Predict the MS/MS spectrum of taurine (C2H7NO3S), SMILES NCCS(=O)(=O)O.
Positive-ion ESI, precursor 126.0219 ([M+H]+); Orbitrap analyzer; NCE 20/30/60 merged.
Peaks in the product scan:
strong (>30%): 44.0494 126.0219 108.0113
weak (<5%): 42.0338 45.0334
